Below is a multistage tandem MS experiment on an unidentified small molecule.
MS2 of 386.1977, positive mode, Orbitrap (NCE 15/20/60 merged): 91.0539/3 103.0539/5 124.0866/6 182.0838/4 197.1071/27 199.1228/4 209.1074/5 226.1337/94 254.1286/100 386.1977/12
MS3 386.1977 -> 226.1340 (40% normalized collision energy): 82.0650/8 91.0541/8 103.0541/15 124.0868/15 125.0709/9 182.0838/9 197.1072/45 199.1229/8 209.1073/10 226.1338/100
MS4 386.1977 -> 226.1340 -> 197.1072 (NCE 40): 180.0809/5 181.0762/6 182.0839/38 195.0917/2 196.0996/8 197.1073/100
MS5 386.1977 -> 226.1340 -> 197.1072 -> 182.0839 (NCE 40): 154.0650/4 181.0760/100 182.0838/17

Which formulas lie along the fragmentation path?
C23H24N5O+ -(C9H8N2O)-> C14H16N3+ -(CH3N)-> C13H13N2+ -(CH3)-> C12H10N2+
1. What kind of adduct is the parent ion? [M+H]+
2. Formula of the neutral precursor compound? C23H23N5O
3. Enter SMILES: Cc1cc(C)nc(NC(Cc2ccccc2)C(=O)Nc2cccc3[nH]ccc23)n1
